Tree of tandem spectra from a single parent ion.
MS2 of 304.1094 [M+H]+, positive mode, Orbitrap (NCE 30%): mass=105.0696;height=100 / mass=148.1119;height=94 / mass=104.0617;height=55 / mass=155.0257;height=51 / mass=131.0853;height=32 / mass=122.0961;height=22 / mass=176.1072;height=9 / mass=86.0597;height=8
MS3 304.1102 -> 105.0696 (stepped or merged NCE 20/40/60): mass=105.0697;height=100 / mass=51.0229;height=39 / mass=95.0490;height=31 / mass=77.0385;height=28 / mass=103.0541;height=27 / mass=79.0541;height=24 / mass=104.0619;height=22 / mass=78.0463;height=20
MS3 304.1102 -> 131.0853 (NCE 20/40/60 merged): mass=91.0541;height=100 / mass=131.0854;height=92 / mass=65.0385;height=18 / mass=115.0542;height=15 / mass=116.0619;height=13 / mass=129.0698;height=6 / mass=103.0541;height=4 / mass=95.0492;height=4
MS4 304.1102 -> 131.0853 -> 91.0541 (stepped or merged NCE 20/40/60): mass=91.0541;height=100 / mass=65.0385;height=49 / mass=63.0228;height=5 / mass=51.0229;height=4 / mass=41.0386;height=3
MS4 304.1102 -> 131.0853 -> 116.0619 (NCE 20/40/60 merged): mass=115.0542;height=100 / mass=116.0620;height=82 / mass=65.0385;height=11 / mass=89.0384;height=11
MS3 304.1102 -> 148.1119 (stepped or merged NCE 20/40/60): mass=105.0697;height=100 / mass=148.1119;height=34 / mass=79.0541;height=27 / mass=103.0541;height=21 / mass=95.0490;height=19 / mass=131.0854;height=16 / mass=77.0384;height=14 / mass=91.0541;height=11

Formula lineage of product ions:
C17H19ClNO2+ -(C9H10ClNO2)-> C8H9+
C17H19ClNO2+ -(C7H5ClO2)-> C10H14N+
- Provide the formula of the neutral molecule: C17H18ClNO2
- Which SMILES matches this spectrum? CC(Oc1ccccc1Cl)C(=O)NCCc1ccccc1
